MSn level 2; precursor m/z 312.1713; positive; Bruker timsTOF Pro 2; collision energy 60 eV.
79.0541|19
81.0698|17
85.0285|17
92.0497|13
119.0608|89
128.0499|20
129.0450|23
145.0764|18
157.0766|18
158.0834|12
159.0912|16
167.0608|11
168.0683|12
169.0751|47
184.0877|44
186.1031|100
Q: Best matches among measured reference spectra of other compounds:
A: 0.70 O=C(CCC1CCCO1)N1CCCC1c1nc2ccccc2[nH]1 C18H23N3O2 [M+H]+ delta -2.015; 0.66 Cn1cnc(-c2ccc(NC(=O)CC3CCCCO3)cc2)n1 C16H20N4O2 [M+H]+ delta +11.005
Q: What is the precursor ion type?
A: [M+H]+
Q: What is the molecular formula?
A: C18H21N3O2
Q: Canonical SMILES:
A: Cc1ccnc(-c2ccc(NC(=O)CCC3CCCO3)cc2)n1
